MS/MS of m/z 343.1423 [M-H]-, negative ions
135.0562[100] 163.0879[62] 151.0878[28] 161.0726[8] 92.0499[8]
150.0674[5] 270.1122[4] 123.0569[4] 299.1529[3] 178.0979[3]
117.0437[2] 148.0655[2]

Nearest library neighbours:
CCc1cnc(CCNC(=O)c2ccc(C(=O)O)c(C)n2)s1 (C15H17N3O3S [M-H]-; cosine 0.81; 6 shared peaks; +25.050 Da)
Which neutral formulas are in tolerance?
C14H29FO4S2 (+1.3 ppm), C17H20N4O4 (+3.3 ppm), C15H25F4O2P (-9.5 ppm); 62 CHNOPSFCl formulas within 10 ppm
Provide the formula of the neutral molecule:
C17H20N4O4
Structural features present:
carboxylic acid, amide, pyridine
SMILES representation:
CCc1n[nH]c(=O)c(CNC(=O)c2ccc(C(=O)O)c(C)n2)c1CC
Proper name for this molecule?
6-{[(5,6-diethyl-3-oxo-2,3-dihydropyridazin-4-yl)methyl]carbamoyl}-2-methylpyridine-3-carboxylic acid
Instrument:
Bruker timsTOF Pro 2
CE:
40 eV
CCS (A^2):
205.2
